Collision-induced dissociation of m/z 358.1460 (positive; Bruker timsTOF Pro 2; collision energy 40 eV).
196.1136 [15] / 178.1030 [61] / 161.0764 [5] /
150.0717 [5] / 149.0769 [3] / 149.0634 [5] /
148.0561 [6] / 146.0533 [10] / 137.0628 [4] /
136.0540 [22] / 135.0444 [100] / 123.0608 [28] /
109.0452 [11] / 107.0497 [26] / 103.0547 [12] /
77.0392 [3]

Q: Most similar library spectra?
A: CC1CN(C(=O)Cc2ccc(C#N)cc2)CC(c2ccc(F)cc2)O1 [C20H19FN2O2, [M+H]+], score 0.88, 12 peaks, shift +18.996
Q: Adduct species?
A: [M+H]+
Q: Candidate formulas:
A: C14H24N5O2PS (-0.3 ppm), C12H27N3O5S2 (-1.4 ppm), C20H20FNO4 (+3.0 ppm), C17H24FNO4S (-6.4 ppm); 71 CHNOPSFCl formulas within 10 ppm
Q: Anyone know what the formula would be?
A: C20H20FNO4
Q: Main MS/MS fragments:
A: 196.1136 C11H15FNO+, 178.1030 C11H13FN+, 146.0533 C10H7F+, 135.0444 C8H7O2+, 123.0608 C8H8F+, 109.0452 C7H6F+, 107.0497 C7H7O+, 103.0547 C8H7+
Q: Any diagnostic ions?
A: 109.0452 = fluorobenzyl
Q: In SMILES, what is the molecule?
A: C1(C)CN(C(=O)Cc2ccc(C(=O)O)cc2)CC(c2ccc(F)cc2)O1
